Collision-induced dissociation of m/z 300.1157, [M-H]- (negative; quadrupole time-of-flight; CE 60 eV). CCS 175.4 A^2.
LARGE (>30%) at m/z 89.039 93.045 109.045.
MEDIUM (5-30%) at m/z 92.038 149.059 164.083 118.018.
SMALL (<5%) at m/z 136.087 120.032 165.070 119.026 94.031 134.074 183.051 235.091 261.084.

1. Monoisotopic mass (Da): 301.1227
2. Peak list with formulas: 164.083 C8H10N3O-; 109.045 C7H6F-; 93.045 C5H5N2-; 92.038 C5H4N2-; 89.039 C7H5-
3. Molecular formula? C16H16FN3O2
4. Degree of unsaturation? 10
5. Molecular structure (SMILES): Cc1ccc(F)cc1C(=O)Nc1ccnc(C(=O)N(C)C)c1
